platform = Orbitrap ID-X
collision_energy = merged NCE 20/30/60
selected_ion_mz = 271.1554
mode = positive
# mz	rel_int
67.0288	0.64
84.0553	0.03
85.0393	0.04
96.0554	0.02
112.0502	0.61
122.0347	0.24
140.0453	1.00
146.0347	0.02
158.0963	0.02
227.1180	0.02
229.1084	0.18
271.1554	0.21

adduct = [M+H]+
formula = C15H18N4O
precursor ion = C15H19N4O+
rdbe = 9
smiles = Cc1cccc(C(C)C)c1NC(=O)c1cnc(N)cn1
